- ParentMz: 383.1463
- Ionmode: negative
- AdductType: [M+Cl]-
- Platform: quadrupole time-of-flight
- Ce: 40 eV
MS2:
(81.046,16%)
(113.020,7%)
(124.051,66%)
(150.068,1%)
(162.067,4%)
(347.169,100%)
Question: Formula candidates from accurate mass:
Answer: C18H22F2N4O (+2.1 ppm), C14H27F3O6 (+2.7 ppm), C17H26F2O5 (+5.9 ppm); 44 CHNOPSFCl formulas within 10 ppm
Question: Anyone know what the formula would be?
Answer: C18H22F2N4O
Question: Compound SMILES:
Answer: Cc1nc(C(=O)NC2CCN(C(C)C)C2c2ccc(F)c(F)c2)c[nH]1
Question: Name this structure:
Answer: N-[2-(3,4-difluorophenyl)-1-(propan-2-yl)pyrrolidin-3-yl]-2-methyl-1H-imidazole-4-carboxamide
